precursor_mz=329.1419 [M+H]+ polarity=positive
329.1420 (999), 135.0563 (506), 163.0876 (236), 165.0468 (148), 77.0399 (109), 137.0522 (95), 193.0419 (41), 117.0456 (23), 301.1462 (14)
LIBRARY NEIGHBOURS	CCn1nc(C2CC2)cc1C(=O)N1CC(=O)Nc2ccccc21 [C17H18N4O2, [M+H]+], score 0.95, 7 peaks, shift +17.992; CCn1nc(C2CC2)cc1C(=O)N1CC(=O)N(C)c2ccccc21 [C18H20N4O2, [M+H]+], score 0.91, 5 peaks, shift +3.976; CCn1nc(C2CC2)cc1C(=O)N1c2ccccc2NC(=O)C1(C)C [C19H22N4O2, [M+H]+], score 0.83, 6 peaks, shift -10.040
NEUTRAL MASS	328.1336
CANDIDATE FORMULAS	C16H24O5S (+0.5 ppm), C17H17FN4O2 (+3.3 ppm), C9H22ClFN8S (-4.4 ppm); 51 CHNOPSFCl formulas within 10 ppm
FORMULA	C17H17FN4O2
PRECURSOR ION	C17H18FN4O2+
FRAGMENTS	193.0419 C9H6FN2O2+, 165.0468 C8H6FN2O+, 137.0522 C7H6FN2+
SMILES	CCn1nc(C2CC2)cc1C(=O)N1CC(=O)Nc2c(F)cccc21
NAME	4-(3-cyclopropyl-1-ethyl-1H-pyrazole-5-carbonyl)-8-fluoro-1,2,3,4-tetrahydroquinoxalin-2-one
INSTRUMENT	Bruker timsTOF Pro 2
COLLISION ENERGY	stepped 20/40/60 eV
